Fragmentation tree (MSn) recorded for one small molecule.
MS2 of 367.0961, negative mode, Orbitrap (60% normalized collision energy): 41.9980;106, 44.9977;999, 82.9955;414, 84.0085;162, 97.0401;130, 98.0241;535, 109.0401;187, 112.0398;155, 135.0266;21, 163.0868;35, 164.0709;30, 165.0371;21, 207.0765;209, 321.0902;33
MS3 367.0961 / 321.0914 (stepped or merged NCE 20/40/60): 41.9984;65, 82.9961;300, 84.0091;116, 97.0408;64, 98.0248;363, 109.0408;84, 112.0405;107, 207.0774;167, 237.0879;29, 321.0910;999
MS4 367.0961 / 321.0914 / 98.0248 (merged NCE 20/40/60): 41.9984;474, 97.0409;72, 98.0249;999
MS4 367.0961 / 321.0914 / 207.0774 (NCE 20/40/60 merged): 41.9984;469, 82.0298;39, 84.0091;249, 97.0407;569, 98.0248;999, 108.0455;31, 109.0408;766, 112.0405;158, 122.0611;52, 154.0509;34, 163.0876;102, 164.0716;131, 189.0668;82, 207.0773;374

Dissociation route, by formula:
C16H19N2O6S-, minus CH2O2 gives C15H17N2O4S-, minus C11H13NO2S gives C4H4NO2-
C16H19N2O6S-, minus CH2O2 gives C15H17N2O4S-, minus C5H6OS gives C10H11N2O3-
{"adduct": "[M+HCOO]-", "formula": "C15H18N2O4S", "smiles": "O=C(CN1C(=O)CCC1=O)NC1(c2cccs2)CCOCC1"}
